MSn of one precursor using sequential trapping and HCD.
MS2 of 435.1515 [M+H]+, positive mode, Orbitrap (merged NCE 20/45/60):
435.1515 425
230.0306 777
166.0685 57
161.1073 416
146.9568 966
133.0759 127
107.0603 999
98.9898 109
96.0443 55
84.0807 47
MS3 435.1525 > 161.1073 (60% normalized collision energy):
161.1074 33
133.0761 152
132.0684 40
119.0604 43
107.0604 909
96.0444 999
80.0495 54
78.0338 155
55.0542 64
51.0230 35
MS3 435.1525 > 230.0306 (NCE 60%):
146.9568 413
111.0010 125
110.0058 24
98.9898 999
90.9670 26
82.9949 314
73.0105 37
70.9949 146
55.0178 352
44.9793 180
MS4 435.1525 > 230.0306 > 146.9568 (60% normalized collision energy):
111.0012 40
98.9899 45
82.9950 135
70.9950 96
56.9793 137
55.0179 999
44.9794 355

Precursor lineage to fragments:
C20H27N4O3S2+ -(C10H14N2O3S2)-> C10H13N2+
C20H27N4O3S2+ -(C11H15N3O)-> C9H12NO2S2+ -(C5H9N)-> C4H3O2S2+
{"formula": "C20H26N4O3S2", "smiles": "O=C(NC1CCN(c2ccccn2)CC1)C1CCCCN1S(=O)(=O)c1cccs1"}
